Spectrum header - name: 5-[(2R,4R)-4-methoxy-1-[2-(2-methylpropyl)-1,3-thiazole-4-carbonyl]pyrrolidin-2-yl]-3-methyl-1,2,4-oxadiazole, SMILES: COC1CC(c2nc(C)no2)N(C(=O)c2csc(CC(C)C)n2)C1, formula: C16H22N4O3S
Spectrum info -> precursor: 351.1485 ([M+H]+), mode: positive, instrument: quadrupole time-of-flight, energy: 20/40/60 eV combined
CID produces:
strong (>30%): 168.049 [C8H10NOS+] 267.117 [C13H19N2O2S+] 351.149 [C16H23N4O3S+]
medium (5-30%): 140.053 [C7H10NS+]
weak (<5%): 99.027 186.059
CCS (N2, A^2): 181.2
